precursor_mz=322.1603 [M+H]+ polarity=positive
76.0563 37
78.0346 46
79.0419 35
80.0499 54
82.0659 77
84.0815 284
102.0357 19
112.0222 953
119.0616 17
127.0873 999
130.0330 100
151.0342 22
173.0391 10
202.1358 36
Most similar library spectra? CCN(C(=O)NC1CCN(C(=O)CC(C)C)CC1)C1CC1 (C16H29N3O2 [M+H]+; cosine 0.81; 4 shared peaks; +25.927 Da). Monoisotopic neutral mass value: 321.1522. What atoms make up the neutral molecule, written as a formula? C13H24FN3O3S. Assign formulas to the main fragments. 127.0873 C6H11N2O+; 84.0815 C5H10N+; 82.0659 C5H8N+; 80.0499 C5H6N+; 76.0563 C3H7FN+. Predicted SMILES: CC(C)(C)S(=O)(=O)N1CCC(NC(=O)N2CC(F)C2)CC1. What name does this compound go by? 3-fluoro-N-[1-(2-methylpropane-2-sulfonyl)piperidin-4-yl]azetidine-1-carboxamide. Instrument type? Bruker timsTOF Pro 2. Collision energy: 40 eV. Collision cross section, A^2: 167.2.
